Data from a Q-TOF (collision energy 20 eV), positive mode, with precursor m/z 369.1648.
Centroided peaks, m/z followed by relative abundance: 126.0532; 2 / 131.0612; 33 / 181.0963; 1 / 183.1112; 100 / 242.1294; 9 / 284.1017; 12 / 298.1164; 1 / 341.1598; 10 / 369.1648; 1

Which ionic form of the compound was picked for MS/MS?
[M+H]+
Mass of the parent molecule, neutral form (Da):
368.1572
What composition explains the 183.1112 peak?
C7H14F3N2+
What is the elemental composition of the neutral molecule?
C16H19F3N6O
Anyone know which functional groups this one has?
amide, tertiary amine, benzene ring, piperazine, trifluoromethyl
What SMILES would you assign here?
CC1CN(C(=O)Cc2ccc(-n3cnnn3)cc2)CCN1CC(F)(F)F
